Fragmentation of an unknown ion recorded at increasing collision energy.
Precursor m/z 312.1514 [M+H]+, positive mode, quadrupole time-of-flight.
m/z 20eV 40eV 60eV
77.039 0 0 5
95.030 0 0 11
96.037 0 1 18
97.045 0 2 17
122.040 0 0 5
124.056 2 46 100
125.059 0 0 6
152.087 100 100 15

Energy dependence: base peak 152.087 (C9H11FN+) at low CE -> 124.056 (C7H7FN+) at high CE.
- Main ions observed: 152.087 C9H11FN+; 124.056 C7H7FN+; 97.045 C6H6F+; 96.037 C6H5F+; 95.030 C6H4F+
- Chemical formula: C18H18FN3O
- Resolved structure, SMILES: c1(-c2nnc(CN(CC)c3ccc(F)cc3)o2)ccccc1C
